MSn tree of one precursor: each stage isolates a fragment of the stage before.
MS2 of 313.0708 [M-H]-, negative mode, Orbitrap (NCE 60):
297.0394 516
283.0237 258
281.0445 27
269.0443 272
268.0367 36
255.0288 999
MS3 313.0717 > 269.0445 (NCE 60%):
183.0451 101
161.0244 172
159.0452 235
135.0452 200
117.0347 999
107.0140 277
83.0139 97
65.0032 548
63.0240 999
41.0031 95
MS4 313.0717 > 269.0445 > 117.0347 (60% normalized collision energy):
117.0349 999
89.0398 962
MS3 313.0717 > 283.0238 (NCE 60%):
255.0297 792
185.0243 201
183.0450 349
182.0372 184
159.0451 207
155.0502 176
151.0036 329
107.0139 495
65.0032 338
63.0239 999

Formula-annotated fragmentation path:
C17H13O6- -(C2H4O)-> C15H9O5- -(C7H4O4)-> C8H5O-
C17H13O6- -(C2H6)-> C15H7O6-
Q: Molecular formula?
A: C17H14O6
Q: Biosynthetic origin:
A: Shikimates and Phenylpropanoids > Flavonoids
Q: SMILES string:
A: COc1cc(O)c2c(=O)cc(-c3ccc(O)c(OC)c3)oc2c1
Q: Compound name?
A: Velutin
Q: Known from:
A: Lethedon tannensis, Artemisia gmelinii and 12 more
